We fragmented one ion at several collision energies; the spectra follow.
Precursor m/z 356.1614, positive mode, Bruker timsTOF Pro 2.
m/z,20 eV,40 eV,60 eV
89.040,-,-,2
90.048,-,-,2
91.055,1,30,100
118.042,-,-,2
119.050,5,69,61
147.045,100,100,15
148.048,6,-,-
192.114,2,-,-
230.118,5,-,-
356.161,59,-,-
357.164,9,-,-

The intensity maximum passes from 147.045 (C9H7O2+) at low energy to 91.055 (C7H7+) at high energy.
Which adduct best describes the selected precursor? [M+H]+. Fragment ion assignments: 147.045 C9H7O2+, 119.050 C8H7O+, 91.055 C7H7+. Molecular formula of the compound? C19H21N3O4. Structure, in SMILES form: Cc1cc(C(=O)NC2CCN(C(=O)c3ccc4c(c3)COC4)CC2)no1.
